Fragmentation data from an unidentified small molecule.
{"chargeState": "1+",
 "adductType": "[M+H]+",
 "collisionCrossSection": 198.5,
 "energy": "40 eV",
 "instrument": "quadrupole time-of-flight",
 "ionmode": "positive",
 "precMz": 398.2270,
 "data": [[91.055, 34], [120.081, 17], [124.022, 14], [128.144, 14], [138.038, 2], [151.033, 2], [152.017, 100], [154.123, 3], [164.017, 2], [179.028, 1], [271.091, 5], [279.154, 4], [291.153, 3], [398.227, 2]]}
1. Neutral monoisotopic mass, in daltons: 397.2188
2. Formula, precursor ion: C23H32N3OS+
3. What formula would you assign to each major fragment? 152.017 C7H6NOS+, 120.081 C8H10N+, 91.055 C7H7+
4. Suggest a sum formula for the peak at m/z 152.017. C7H6NOS+
5. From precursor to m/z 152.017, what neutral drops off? C16H26N2
6. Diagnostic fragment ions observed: 91.055 = benzyl/tropylium
7. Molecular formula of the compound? C23H31N3OS
8. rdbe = 10
9. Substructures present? amide, tertiary amine, benzene ring, piperidine, pyrrolidine, thiazole
10. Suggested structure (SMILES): CC(C)C1CCCN(C(=O)C2CN(Cc3ccccc3)CC2c2nccs2)C1
11. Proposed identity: rac-1-[(3R,4R)-1-benzyl-4-(1,3-thiazol-2-yl)pyrrolidine-3-carbonyl]-3-(propan-2-yl)piperidine
